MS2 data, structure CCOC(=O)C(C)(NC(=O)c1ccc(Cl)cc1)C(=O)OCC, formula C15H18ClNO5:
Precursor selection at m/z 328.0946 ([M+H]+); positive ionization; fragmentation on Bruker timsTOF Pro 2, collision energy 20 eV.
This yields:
small, ≤ 5 %: 208.0163 [C10H7ClNO2+]. medium, 5–30 %: 254.0582 [C12H13ClNO3+]; 282.0531 [C13H13ClNO4+]. large, > 30 %: 138.9951 [C7H4ClO+].
